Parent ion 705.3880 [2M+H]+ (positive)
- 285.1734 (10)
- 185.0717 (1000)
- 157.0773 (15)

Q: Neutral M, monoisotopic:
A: 352.1899
Q: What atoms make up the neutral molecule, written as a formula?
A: C20H24N4O2
Q: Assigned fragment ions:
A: 185.0717 C11H9N2O+
Q: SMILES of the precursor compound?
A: Cc1cnn(-c2ccc(C(=O)N3CCC(NC(=O)C4CC4)CC3)cc2)c1
Q: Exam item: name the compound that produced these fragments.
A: N-{1-[4-(4-methyl-1H-pyrazol-1-yl)benzoyl]piperidin-4-yl}cyclopropanecarboxamide
Q: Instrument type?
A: Bruker timsTOF Pro 2
Q: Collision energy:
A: 60 eV
Q: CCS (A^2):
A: 272.8
